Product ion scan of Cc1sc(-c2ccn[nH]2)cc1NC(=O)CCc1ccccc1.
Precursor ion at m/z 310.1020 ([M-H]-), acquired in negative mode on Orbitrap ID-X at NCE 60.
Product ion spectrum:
M/Z intensity
178.0435 100
98.0063 10
145.0637 6
113.0172 6
151.0327 5
111.0015 3
117.0451 2
